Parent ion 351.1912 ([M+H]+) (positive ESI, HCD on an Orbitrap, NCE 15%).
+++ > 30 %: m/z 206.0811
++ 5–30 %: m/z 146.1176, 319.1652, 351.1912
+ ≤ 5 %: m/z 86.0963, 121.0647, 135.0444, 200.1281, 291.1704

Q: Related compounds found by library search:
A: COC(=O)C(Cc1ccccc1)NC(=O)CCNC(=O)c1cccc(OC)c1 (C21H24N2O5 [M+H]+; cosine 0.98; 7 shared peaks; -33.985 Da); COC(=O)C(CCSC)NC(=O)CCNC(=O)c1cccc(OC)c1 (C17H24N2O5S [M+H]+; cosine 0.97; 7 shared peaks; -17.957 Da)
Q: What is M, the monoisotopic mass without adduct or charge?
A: 350.1842
Q: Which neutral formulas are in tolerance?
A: C18H26N2O5 (-0.7 ppm), C19H30N2S2 (-3.2 ppm), C17H29F2O3P (+4.8 ppm); 20 CHNOPSFCl formulas within 5 ppm
Q: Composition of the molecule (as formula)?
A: C18H26N2O5
Q: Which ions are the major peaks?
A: 319.1652 C17H23N2O4+; 206.0811 C11H12NO3+; 146.1176 C7H16NO2+
Q: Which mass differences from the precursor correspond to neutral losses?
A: CH4O (methanol) to 319.1652
Q: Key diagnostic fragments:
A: 135.0444 = methylenedioxybenzyl or methoxybenzoyl; 86.0963 = leucine/isoleucine immonium
Q: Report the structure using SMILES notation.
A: COC(=O)C(CC(C)C)NC(=O)CCNC(=O)c1cccc(OC)c1
